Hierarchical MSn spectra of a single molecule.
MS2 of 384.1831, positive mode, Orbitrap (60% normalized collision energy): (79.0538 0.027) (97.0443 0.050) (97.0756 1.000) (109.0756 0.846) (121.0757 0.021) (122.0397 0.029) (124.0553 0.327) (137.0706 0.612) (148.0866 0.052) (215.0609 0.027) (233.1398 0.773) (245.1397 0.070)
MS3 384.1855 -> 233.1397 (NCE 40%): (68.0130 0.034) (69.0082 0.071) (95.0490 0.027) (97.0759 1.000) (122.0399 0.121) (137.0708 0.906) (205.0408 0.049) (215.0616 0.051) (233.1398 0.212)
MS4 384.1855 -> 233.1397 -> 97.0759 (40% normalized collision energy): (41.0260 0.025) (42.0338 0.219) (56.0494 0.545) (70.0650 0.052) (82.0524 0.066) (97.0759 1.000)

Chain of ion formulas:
C20H23FN5O2+ -(C8H6FNO)-> C12H17N4O+ -(C7H8N2O)-> C5H9N2+
1. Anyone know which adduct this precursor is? [M+H]+
2. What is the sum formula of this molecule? C20H22FN5O2
3. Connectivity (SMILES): c1ccc(F)cc1NC(=O)Cn1c(-n2nc(C)cc2C)nc(CCC)cc1=O
